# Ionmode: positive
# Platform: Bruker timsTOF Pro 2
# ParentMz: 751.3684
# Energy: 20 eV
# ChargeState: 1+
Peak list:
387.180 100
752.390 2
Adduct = [2M+Na]+
Formula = C21H24N4O2
